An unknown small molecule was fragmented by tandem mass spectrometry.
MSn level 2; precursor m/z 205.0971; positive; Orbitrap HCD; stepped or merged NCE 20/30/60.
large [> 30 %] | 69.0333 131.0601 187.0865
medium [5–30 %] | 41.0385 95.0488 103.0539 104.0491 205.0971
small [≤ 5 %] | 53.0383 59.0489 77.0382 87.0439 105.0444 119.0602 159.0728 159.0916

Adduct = [M+H]+
Formula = C11H12N2O2
Groups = carboxylic acid, benzene ring, pyrazole
Smiles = CC(Cn1ncc2ccccc21)C(=O)O
